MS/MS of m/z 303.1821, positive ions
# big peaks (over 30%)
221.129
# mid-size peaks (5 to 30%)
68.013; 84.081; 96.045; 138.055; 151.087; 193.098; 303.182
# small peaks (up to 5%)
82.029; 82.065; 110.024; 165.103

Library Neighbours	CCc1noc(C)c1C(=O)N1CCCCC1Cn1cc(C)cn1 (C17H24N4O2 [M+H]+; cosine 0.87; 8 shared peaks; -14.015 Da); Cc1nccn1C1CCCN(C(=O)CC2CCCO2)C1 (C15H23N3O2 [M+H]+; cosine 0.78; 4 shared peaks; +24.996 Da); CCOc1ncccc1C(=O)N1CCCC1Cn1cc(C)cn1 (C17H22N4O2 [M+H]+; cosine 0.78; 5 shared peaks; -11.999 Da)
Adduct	[M+H]+
Neutral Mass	302.1743
Formula	C16H22N4O2
Precursor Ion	C16H23N4O2+
Smiles	CCc1noc(C)c1C(=O)N1CCCC1Cn1cc(C)cn1
Instrument	Bruker timsTOF Pro 2
Collision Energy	stepped 20/40/60 eV
Ccs	173.4
